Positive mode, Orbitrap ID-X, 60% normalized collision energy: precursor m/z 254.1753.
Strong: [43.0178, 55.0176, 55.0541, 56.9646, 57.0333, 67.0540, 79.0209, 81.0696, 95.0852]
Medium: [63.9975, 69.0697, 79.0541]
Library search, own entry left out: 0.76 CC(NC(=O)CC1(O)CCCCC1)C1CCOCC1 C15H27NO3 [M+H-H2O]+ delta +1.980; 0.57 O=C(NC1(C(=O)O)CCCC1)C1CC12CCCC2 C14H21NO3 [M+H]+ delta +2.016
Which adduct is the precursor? [M+H-H2O]+
Which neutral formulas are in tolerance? C14H25NO4 (+0.8 ppm), C15H21N5 (-4.1 ppm)
Composition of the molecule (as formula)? C14H25NO4
Ion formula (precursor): C14H24NO3+
Which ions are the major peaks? 95.0852 C7H11+; 81.0696 C6H9+; 55.0541 C4H7+
Any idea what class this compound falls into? Lipids and lipid-like molecules > Fatty Acyls > Fatty amides
2D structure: CCCCCCCC(=O)C(C)NC(=O)CCC(=O)O
